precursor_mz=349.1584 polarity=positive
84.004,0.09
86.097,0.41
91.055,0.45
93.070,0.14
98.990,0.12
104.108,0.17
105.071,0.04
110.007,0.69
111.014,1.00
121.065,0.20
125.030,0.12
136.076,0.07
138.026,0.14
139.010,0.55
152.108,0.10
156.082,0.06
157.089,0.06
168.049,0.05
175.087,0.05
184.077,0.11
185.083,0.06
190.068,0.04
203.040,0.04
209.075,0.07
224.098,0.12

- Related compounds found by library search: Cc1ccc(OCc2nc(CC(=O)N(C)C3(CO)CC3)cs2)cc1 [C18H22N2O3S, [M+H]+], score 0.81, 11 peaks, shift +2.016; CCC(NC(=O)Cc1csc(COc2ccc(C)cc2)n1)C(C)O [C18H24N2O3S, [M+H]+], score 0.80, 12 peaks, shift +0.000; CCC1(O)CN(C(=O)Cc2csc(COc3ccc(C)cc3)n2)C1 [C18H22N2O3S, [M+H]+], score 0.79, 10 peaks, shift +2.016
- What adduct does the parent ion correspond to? [M+H]+
- Formula: C18H24N2O3S
- Label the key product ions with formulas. 139.010 C6H5NOS+; 111.014 C5H5NS+; 110.007 C5H4NS+; 91.055 C7H7+; 86.097 C5H12N+
- What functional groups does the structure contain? amide, alcohol, benzene ring, thiazole
- Known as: N-ethyl-N-[(2S)-1-hydroxypropan-2-yl]-2-{2-[(4-methylphenoxy)methyl]-1,3-thiazol-4-yl}acetamide
- Candidate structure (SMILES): C(C)N(C(=O)Cc1csc(COc2ccc(C)cc2)n1)C(C)CO
- Instrument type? Bruker timsTOF Pro 2
- Collision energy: 60 eV
- CCS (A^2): 188.8
